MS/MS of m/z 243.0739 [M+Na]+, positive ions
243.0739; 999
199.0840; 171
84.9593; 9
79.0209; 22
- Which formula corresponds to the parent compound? C11H12N2O3
- Formula, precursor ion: C11H12N2NaO3+
- Annotate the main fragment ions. 199.0840 C10H12N2NaO+
- Which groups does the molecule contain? carboxylic acid, amide, pyridine, pyrrolidine
- Structure, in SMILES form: O=C(O)c1cccc(C(=O)N2CCCC2)n1
- MS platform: Orbitrap ID-X
- CE: NCE 20/30/60 merged
